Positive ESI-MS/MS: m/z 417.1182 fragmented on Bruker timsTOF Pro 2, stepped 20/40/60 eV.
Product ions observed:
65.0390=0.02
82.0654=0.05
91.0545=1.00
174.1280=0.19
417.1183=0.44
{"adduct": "[M+H]+", "neutral_mass": "416.1099", "precursor_ion": "C21H26BrN2O2+", "fragments": "174.1280 C12H16N+, 91.0545 C7H7+, 82.0654 C5H8N+", "diagnostic_ions": "91.0545 = benzyl/tropylium", "formula": "C21H25BrN2O2", "rdbe": "10", "groups": "amide; tertiary amine; benzene ring; piperidine; aryl bromide", "smiles": "O=C(CCOc1ccc(Br)cc1)NC1CCN(Cc2ccccc2)CC1"}
